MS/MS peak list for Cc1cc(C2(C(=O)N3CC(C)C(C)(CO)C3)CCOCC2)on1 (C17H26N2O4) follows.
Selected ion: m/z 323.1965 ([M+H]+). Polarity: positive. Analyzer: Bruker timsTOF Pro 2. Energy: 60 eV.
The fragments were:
ABUNDANT (> 30 %) at m/z 82.029 136.076.
LESS ABUNDANT (5–30 %) at m/z 77.039 80.049 82.066 95.049 95.086 108.082.
CCS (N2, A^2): 173.1
